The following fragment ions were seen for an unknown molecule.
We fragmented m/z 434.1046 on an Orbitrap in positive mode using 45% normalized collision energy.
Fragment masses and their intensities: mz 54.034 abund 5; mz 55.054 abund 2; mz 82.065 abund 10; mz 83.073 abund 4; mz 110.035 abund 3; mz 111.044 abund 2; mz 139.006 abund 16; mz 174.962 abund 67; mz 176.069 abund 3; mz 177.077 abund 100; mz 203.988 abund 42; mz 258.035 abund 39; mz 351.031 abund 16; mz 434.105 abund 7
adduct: [M+H]+
formula: C19H20ClN5O3S
smiles: O=S(=O)(c1ccccc1Cl)N1CCC(COc2ccc3nnc(C4CC4)n3n2)C1
